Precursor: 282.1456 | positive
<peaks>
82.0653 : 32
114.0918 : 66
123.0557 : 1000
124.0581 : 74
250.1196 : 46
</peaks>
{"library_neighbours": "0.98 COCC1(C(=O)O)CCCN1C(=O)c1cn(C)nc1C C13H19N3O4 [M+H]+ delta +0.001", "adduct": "[M+H]+", "neutral_mass": "281.1376", "formula": "C13H19N3O4", "fragments": "250.1196 C12H16N3O3+, 123.0557 C6H7N2O+, 114.0918 C6H12NO+", "neutral_losses": "CH4O (methanol) to 250.1196", "smiles": "COCC1(C(=O)O)CCCN1C(=O)c1cc(C)n(C)n1", "instrument": "Bruker timsTOF Pro 2", "collision_energy": "40 eV", "ccs": "161.7"}
